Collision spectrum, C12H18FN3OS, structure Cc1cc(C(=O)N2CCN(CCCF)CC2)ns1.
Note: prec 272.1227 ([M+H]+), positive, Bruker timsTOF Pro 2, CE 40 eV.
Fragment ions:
> 30 %: 98.0062 [C4H4NS+], 126.0012 [C5H4NOS+]. 5–30 %: 104.0873 [C5H11FN+], 125.0172 [C5H5N2S+], 169.0436 [C7H9N2OS+], 195.0589 [C9H11N2OS+], 229.0808 [C10H14FN2OS+].
Collision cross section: 163.1
